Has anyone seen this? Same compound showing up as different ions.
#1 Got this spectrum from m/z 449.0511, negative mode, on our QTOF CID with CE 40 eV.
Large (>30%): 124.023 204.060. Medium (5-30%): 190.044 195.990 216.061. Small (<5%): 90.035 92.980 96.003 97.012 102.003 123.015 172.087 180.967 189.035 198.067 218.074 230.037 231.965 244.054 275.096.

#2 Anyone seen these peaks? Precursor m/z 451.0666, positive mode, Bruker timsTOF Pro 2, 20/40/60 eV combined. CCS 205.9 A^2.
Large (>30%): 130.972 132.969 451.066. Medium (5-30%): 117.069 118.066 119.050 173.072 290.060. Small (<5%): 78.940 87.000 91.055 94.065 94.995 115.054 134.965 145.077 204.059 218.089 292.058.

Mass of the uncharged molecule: 450.0584 from 449.0511 as [M-H]-, 450.0593 from 451.0666 as [M+H]+.
FORMULA: C19H19ClN4O3S2
FRAGMENTS: from the [M-H]- precursor, 204.060 C10H10N3S-, 195.990 C8H6NOS2-, 190.044 C9H8N3S-, 124.023 C6H6NS-, 97.012 C5H5S-
SMILES: Cc1ccc(-c2nnc(SCC(=O)N(C)Cc3ccc(Cl)s3)n2CC(=O)O)cc1
